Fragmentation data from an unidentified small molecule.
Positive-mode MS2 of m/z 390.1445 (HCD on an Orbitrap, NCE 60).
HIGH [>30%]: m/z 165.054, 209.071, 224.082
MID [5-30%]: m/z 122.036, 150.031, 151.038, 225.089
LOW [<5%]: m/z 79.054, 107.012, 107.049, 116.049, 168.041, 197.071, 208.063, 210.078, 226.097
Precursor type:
[M+H]+
Based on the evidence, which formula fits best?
C22H19N3O4
Identify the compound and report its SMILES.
COc1cccc(OC)c1C(=O)NCc1ccc(-c2nc3ncccc3o2)cc1
